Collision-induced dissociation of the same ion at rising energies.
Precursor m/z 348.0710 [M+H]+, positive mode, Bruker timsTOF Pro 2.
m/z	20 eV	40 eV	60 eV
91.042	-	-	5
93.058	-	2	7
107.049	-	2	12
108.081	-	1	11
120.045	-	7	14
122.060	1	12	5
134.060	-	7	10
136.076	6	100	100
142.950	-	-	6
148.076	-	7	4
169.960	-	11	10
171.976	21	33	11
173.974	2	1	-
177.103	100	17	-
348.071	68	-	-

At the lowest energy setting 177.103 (C10H13N2O+) is the base peak; at the highest, 136.076 (C8H10NO+) is.
Provide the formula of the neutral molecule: C16H18BrN3O. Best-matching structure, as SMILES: Oc1ccccc1N1CCN(Cc2cncc(Br)c2)CC1.
